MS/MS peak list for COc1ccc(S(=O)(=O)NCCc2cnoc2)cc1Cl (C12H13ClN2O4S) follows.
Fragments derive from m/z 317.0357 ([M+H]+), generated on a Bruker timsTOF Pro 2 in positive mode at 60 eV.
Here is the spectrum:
mass | rel. int. | label
--- | --- | ---
125.9875 | 100 | 
111.0002 | 68 | C6H4Cl+
77.0394 | 53 | C6H5+
75.0237 | 31 | C6H3+
83.0613 | 18 | C4H7N2+
111.0561 | 15 | C5H7N2O+
97.9923 | 15 | 
79.0185 | 13 | C5H3O+
74.0159 | 12 | C6H2+
95.0613 | 10 | C5H7N2+
107.0134 | 8 | 
113.0148 | 4 | C6H6Cl+
157.0058 | 4 | 
139.0062 | 4 | 
84.9846 | 2 | 
